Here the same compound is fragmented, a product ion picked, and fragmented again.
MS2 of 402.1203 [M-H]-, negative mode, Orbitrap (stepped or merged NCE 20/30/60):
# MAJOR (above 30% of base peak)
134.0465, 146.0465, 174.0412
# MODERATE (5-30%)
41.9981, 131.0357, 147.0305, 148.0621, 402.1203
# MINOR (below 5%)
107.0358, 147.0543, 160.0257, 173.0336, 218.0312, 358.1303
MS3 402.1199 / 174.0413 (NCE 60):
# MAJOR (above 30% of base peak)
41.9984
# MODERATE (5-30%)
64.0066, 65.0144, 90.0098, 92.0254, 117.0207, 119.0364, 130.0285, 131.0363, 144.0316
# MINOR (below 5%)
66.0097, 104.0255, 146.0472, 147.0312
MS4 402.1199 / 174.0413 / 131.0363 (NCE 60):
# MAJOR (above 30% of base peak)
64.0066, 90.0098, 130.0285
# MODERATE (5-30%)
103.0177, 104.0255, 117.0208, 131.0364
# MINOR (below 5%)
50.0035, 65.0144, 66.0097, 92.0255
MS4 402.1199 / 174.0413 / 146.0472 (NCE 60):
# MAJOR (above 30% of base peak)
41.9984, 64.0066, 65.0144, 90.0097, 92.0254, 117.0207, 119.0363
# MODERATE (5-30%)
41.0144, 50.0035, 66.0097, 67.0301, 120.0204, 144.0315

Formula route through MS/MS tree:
C21H16N5O4-, minus C14H12O3 gives C7H4N5O-, minus CHNO gives C6H3N4-
C21H16N5O4-, minus C14H12O3 gives C7H4N5O-, minus CO gives C6H4N5-
Composition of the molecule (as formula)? C21H17N5O4
Top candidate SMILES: O=C(O)Cn1cnc2c(NC(=O)OC(c3ccccc3)c3ccccc3)ncnc21
